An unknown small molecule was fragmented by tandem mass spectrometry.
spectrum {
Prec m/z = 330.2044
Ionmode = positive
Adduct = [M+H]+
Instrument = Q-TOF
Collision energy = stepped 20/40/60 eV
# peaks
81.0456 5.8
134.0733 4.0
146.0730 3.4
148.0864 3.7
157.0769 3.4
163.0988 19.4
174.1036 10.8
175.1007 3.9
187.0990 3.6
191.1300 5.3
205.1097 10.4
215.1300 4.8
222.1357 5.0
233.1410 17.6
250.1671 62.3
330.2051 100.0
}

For [M+H]+ the neutral molecule weighs 330.2044 - 1.0073 = 329.1971.
Mass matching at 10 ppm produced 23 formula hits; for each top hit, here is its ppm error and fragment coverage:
C16H23N7O +2.2 ppm, 98%
C15H27N3O5 +6.2 ppm, 85%
C9H28N7O4P +9.4 ppm, 73%
Fragment-based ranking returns C16H23N7O; error = +2.2 ppm, RDBE = 9.
Main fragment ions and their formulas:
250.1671 C12H20N5O+, loss of C4H4N2
233.1410 C12H17N4O+, loss of C4H7N3
222.1357 C10H16N5O+, loss of C6H8N2
215.1300 C12H15N4+, loss of C4H9N3O
205.1097 C10H13N4O+, loss of C6H11N3
191.1300 C10H15N4+, loss of C6H9N3O
174.1036 C10H12N3+, loss of C6H12N4O
163.0988 C8H11N4+, loss of C8H13N3O
81.0456 C4H5N2+, loss of C12H19N5O
Fragmentation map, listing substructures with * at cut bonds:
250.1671 *NC1CCN(c2nc(C(=O)NC)nc(C)c2C)C1
233.1410 *C1CCN(c2nc(C(=O)NC)nc(C)c2C)C1
191.1300 *NC1CCN(c2nc(*)nc(C)c2C)C1
174.1036 *c1nc(C)c(C)c(N2CCC(*)C2)n1
Confirmed: CNC(=O)c1nc(C)c(C)c(N2CCC(NCc3cc[nH]n3)C2)n1 (C16H23N7O).
